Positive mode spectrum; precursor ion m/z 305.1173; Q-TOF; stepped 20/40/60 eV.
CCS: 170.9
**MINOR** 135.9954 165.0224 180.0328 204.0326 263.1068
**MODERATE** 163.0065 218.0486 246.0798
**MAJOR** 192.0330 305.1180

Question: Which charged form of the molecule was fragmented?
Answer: [M+H]+
Question: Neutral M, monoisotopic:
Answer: 304.1091
Question: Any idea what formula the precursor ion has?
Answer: C15H18ClN4O+
Question: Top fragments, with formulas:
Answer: 246.0798 C13H13ClN3+; 192.0330 C9H7ClN3+; 163.0065 C8H4ClN2+
Question: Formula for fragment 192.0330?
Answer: C9H7ClN3+
Question: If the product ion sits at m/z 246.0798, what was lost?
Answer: C2H5NO
Question: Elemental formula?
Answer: C15H17ClN4O
Question: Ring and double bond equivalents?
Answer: 9
Question: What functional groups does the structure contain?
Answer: amide; pyridine; piperidine; aryl chloride
Question: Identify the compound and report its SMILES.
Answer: CC(=O)NC1CCN(c2ccc3cc(Cl)cnc3n2)CC1
Question: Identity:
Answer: N-[1-(6-chloro-1,8-naphthyridin-2-yl)piperidin-4-yl]acetamide
